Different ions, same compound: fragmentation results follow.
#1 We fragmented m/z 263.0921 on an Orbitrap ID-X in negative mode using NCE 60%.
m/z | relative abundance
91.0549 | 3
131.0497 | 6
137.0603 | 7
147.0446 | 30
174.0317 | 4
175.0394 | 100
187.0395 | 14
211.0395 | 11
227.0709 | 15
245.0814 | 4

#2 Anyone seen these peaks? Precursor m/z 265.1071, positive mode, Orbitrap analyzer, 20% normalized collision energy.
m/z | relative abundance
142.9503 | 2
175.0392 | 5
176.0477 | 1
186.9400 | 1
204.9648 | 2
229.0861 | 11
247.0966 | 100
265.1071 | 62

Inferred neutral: 264.0994 from 263.0921 as [M-H]-; 264.0998 from 265.1071 as [M+H]+
1. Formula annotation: C14H16O5
2. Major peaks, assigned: from the [M+H]+ precursor, 247.0966 C14H15O4+, 229.0861 C14H13O3+, 175.0392 C10H7O3+
3. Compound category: Coumarins and derivatives
4. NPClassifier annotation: Shikimates and Phenylpropanoids / Coumarins / Simple coumarins
5. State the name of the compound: (+)-Peusedanol
6. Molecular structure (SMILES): CC(C)(O)C(O)Cc1cc2ccc(=O)oc2cc1O
